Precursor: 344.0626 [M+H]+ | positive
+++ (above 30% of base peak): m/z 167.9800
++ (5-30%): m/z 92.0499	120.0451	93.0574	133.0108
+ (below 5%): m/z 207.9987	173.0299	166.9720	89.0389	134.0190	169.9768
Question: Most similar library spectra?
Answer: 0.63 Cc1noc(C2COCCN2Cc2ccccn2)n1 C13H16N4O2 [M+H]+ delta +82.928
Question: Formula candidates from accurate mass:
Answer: C17H14ClN3OS (+2.1 ppm), C15H19ClNO2PS (-2.7 ppm), C13H14ClN3O6 (-5.2 ppm), C13H12F2N3O4P (+5.8 ppm); 102 CHNOPSFCl formulas within 10 ppm
Question: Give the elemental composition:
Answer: C17H14ClN3OS
Question: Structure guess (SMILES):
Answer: O=C(Cc1cccnc1)NCc1nc(-c2ccc(Cl)cc2)cs1
Question: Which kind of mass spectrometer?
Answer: Bruker timsTOF Pro 2
Question: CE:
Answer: 60 eV
Question: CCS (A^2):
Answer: 171.4
